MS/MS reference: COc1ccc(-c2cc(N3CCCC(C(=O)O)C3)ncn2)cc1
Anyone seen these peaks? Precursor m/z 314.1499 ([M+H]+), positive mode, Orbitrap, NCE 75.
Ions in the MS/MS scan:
m/z | I % | Annotation
:--- | :--- | :---
82.0648 | 4 | C5H8N+
90.0460 | 7 | C7H6+
110.0597 | 5 | C6H8NO+
117.0570 | 3 | 
128.0703 | 17 | C6H10NO2+
133.0644 | 5 | 
144.0678 | 9 | C9H8N2+
160.0754 | 3 | 
171.0916 | 11 | 
172.0864 | 6 | C10H10N3+
172.0999 | 6 | 
173.0947 | 2 | C10H11N3+
184.0869 | 5 | C11H10N3+
186.0789 | 4 | C11H10N2O+
198.1026 | 28 | C12H12N3+
214.0976 | 11 | C12H12N3O+
226.1341 | 100 | C14H16N3+
271.1320 | 51 | 
299.1271 | 15 | C16H17N3O3+
314.1505 | 10 | C17H20N3O3+
